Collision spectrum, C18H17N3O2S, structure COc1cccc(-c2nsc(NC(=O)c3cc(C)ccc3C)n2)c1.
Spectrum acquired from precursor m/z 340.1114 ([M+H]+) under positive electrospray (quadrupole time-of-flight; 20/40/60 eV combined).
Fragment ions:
over 30%: 105.0704 [C8H9+] 133.0654 [C9H9O+] 340.1117 [C18H18N3O2S+]
5 to 30%: 77.0395 [C6H5+] 79.0549 [C6H7+] 103.0549 [C8H7+]
